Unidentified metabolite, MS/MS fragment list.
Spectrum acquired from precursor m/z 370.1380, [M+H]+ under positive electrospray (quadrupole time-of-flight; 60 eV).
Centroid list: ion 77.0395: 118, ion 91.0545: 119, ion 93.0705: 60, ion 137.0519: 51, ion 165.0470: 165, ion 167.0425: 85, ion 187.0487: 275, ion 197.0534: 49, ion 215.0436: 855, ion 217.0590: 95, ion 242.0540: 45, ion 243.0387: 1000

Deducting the [M+H]+ adduct from the precursor gives 370.1380 - 1.0073 = 369.1307 Da.
Taking C17H18F3N3O3 from the 94 candidates at 10 ppm (+1.9 ppm error, RDBE 9).
Diagnostic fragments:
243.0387 C10H6F3N2O2+, loss of C7H13NO
242.0540 C10H7F3N3O+, loss of C7H12O2
217.0590 C9H8F3N2O+, loss of C8H11NO2
215.0436 C9H6F3N2O+, loss of C8H13NO2
187.0487 C8H6F3N2+, loss of C9H13NO3
91.0545 C7H7+, loss of C10H12F3N3O3
Possible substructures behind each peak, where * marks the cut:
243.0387 *C(=O)c1ccc2c(c1)[nH]c(=O)n2CC(F)(F)F
217.0590 *c1ccc2c(c1)[nH]c(=O)n2CC(F)(F)F
215.0436 *c1ccc2c(c1)[nH]c(=O)n2CC(F)(F)F
Pretty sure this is O=C(c1ccc2c(c1)[nH]c(=O)n2CC(F)(F)F)N1C2CCC1CC(O)C2 - formula checks out as C17H18F3N3O3.
Stereochemistry: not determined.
